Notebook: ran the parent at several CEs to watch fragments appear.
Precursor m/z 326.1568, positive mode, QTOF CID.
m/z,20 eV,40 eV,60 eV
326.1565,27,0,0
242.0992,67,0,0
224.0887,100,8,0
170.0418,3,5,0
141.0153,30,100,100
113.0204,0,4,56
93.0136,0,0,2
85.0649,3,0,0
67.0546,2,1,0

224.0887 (C12H12F2NO+) rules the low-energy spectrum, and 141.0153 (C7H3F2O+) rules the high-energy one.
adduct: [M+H]+
formula: C17H21F2NO3
smiles: O=C(c1cccc(F)c1F)N1CCC(OC2CCOCC2)CC1
